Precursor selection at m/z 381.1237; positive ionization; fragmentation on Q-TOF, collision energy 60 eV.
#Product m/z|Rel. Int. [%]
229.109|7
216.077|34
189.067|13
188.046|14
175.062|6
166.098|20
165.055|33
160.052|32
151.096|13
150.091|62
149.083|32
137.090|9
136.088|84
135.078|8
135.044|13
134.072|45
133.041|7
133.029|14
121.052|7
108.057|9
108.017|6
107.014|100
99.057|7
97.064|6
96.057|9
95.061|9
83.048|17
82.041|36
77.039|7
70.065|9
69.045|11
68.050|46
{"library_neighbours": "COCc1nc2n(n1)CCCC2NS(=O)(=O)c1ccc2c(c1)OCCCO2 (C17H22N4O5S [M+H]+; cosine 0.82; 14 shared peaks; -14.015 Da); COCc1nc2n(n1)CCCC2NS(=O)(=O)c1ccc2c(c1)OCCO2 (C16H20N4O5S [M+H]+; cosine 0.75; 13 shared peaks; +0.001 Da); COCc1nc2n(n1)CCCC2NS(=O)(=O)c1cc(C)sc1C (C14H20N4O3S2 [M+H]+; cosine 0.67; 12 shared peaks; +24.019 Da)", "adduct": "[M+H]+", "formula": "C16H20N4O5S", "smiles": "COCc1nc2n(n1)CCCC2NS(=O)(=O)c1cccc2c1OCCO2"}
